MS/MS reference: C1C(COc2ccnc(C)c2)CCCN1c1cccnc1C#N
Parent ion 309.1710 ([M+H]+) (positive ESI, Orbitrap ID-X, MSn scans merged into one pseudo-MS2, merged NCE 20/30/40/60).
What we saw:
mass/charge: 146.071 200.118 78.034 183.092 168.068 106.052 51.023 105.045 309.171 173.107 110.060 132.056
norm. int.: 100 64 30 29 27 26 25 22 18 14 13 11
ion: [C8H8N3+] [C12H14N3+] [C5H4N+] [C12H11N2+] [C11H8N2+] [C6H6N2+] [C4H3+] [C6H5N2+] [C18H21N4O+] [C11H13N2+] [C6H8NO+] [C7H6N3+]
